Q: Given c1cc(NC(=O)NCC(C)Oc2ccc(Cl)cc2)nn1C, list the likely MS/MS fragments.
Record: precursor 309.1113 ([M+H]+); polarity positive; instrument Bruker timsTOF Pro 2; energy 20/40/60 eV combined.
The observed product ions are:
HIGH (above 30% of base peak)	124.051 [C5H6N3O+]	181.109 [C8H13N4O+]	186.069 [C9H13ClNO+]	309.112 [C14H18ClN4O2+]
MID (5-30%)	96.056 [C4H6N3+]	97.063	98.071 [C4H8N3+]
LOW (below 5%)	81.045 [C4H5N2+]
